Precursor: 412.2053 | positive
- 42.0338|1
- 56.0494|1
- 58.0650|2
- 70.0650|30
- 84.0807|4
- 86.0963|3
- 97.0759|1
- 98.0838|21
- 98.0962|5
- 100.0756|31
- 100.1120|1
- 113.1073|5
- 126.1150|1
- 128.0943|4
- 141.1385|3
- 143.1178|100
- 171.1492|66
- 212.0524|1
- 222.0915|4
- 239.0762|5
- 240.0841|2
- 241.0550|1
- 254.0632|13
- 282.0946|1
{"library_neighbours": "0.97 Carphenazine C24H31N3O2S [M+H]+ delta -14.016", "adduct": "[M+H]+", "formula": "C23H29N3O2S", "fragments": "171.1492 C9H19N2O+; 143.1178 C7H15N2O+; 100.0756 C5H10NO+; 98.0838 C5H10N2+; 70.0650 C4H8N+", "smiles": "CC(=O)c1ccc2c(c1)N(CCCN1CCN(CCO)CC1)c1ccccc1S2", "name": "Acetophenazine", "instrument": "Orbitrap ID-X", "collision_energy": "45% (normalized)"}
